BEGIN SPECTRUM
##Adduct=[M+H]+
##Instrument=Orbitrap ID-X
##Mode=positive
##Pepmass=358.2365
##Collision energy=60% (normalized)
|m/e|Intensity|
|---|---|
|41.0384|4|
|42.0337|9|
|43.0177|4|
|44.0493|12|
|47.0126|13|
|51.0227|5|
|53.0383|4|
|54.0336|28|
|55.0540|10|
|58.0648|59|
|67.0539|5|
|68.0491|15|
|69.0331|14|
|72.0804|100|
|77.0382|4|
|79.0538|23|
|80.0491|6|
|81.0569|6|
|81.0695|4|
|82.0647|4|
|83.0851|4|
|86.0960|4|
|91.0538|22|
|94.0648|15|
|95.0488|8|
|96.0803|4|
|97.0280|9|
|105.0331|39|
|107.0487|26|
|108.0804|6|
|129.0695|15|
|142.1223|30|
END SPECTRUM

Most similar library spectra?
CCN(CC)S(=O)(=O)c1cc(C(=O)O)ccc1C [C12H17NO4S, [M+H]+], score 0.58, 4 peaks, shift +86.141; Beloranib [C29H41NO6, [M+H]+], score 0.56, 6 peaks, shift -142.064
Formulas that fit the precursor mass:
C17H31F4NO2 (+0.4 ppm), C15H28FN7O2 (+1.0 ppm), C22H31NO3 (-3.3 ppm), C13H33FN5O3P (-3.6 ppm), C18H27N7O (+4.2 ppm); 12 CHNOPSFCl formulas within 5 ppm
Predicted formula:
C22H31NO3
Major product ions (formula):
142.1223 C8H16NO+; 107.0487 C7H7O+; 105.0331 C7H5O+; 91.0538 C7H7+; 79.0538 C6H7+; 72.0804 C4H10N+; 58.0648 C3H8N+; 54.0336 C3H4N+
IHD?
8
Groups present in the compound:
ester, alcohol, tertiary amine, benzene ring, alkyne
Exam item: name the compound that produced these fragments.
oxybutynin
Assigned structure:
CCN(CC)CC#CCOC(=O)C(O)(c1ccccc1)C1CCCCC1
